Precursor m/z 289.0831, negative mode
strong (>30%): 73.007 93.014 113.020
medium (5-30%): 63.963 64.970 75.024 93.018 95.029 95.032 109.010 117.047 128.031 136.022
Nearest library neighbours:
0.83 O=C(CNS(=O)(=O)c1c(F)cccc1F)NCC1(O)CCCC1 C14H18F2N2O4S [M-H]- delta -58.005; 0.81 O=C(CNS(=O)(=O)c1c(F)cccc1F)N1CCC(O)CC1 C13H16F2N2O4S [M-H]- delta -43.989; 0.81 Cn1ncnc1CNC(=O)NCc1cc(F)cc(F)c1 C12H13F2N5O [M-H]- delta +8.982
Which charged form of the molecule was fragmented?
[M-H]-
Formula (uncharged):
C12H16F2N2O2S
Connectivity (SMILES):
O=S(=O)(NCC1CCCCN1)c1cccc(F)c1F
Proposed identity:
2,3-difluoro-N-[(piperidin-2-yl)methyl]benzene-1-sulfonamide
MS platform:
Bruker timsTOF Pro 2
Energy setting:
60 eV
Collision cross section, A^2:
163.4
